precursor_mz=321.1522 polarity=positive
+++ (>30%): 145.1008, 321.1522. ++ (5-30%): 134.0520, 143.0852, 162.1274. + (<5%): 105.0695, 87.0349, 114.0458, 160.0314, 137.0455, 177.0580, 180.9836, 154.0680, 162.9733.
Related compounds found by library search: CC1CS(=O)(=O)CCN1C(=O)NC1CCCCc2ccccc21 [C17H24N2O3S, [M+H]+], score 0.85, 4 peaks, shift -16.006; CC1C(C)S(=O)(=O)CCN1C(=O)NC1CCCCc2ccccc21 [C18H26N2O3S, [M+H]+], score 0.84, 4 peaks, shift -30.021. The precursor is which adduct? [M+H]+. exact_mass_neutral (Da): 320.1449. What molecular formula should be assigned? C16H18F2N4O. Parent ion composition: C16H19F2N4O+. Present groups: urea, benzene ring, pyrazole. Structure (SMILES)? Cc1ccccc1CC1CN(C(=O)Nc2cnn(C(F)F)c2)C1. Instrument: Orbitrap ID-X. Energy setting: NCE 20%.
